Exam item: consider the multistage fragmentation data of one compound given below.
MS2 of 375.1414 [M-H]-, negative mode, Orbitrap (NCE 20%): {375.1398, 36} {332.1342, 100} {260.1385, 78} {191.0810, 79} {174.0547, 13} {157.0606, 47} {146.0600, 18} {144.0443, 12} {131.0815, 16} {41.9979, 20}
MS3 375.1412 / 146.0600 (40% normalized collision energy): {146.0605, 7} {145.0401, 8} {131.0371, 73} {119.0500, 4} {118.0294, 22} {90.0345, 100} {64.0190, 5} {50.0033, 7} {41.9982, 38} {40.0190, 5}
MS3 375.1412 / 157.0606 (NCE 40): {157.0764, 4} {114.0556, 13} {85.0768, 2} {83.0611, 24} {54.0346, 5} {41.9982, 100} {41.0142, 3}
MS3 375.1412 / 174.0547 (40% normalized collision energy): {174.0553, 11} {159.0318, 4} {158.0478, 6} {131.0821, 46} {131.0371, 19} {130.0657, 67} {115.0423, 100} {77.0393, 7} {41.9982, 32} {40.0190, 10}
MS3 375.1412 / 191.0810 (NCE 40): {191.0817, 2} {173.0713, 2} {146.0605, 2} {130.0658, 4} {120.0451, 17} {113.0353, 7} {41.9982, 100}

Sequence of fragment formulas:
C16H19N6O5-, minus C8H13N2O4 gives C8H6N4O-
Q: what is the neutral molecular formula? C16H20N6O5. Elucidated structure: CC(C(=O)NC(CCCNC(N)=O)C(=O)O)n1nnc2ccccc2c1=O.
